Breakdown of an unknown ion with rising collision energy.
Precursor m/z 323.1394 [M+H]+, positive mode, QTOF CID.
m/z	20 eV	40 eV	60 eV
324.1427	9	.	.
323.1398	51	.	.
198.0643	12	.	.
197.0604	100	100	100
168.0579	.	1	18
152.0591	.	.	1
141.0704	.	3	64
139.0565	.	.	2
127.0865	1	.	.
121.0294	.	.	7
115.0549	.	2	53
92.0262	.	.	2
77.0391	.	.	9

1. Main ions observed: 197.0604 C13H9O2+; 168.0579 C12H8O+; 141.0704 C11H9+
2. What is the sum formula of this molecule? C19H18N2O3
3. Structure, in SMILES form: N#CCC1(O)CCN(C(=O)c2ccccc2Oc2ccccc2)C1
4. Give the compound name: 2-[3-hydroxy-1-(2-phenoxybenzoyl)pyrrolidin-3-yl]acetonitrile
